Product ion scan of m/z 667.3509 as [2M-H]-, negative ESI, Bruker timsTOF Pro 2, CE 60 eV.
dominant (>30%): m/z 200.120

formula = C20H22N4O
precursor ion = C40H43N8O2-
fragments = 200.120 C12H14N3-
smiles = Cc1cccc(NC(=O)N2CCCC(c3nc4ccccc4[nH]3)C2)c1
